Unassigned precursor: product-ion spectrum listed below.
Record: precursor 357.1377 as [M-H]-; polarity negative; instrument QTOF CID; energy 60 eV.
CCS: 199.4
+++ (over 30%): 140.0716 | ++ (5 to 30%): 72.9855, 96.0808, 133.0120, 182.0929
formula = C18H22N4O2S
smiles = CC(C)(C)C(=O)NCC(=O)Nc1nnc(C2(c3ccccc3)CC2)s1
